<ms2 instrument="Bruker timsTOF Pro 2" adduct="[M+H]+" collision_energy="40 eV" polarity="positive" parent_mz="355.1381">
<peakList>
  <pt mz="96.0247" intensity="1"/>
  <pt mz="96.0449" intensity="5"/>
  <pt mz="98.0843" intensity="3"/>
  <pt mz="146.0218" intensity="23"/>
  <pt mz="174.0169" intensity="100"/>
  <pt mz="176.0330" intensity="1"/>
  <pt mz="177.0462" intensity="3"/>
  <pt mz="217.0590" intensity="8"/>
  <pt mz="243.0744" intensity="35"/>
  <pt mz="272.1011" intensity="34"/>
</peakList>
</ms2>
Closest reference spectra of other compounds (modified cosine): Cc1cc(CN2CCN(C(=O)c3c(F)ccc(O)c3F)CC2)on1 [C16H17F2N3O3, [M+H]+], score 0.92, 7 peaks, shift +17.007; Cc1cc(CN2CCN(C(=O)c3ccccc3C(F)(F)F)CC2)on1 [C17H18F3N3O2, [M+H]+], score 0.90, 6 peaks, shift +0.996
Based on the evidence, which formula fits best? C16H17F3N4O2
Peak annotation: 272.1011 C12H13F3N3O+, 243.0744 C11H10F3N2O+, 174.0169 C7H3F3NO+
What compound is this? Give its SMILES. Cc1cc(CN2CCN(C(=O)c3cccnc3C(F)(F)F)CC2)on1
